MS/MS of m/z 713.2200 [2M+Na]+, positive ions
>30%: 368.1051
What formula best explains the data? C17H19N3O3S. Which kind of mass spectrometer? Bruker timsTOF Pro 2. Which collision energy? 20/40/60 eV combined. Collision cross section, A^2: 252.4.
